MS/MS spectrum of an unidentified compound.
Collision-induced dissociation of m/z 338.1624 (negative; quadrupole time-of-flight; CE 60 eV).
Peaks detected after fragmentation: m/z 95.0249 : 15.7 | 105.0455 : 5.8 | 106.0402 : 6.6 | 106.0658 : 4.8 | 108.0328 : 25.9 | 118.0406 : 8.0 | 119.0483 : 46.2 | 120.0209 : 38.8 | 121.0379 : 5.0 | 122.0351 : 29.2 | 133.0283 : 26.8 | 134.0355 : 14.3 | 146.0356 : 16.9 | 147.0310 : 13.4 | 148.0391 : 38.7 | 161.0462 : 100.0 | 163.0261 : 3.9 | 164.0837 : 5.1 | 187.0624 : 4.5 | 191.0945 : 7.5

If [M-H]- is correct, the neutral compound is 338.1624 + 1.0073 = 339.1697 Da.
Mass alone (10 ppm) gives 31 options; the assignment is C18H21N5O2, error +0.4 ppm, RDBE 11.
Which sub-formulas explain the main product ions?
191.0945 C9H11N4O-, loss of C9H9NO
161.0462 C7H5N4O-, loss of C11H15NO
147.0310 C6H3N4O-, loss of C12H17NO
146.0356 C7H4N3O-, loss of C11H16N2O
134.0355 C6H4N3O-, loss of C12H16N2O
122.0351 C5H4N3O-, loss of C13H16N2O
120.0209 C5H2N3O-, loss of C13H18N2O
119.0483 C8H7O-, loss of C10H13N5O
118.0406 C6H4N3-, loss of C12H16N2O2
Final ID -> CCCN(CC(=O)Nc1ccccc1C)c1ncnc2onc(C)c12 | C18H21N5O2
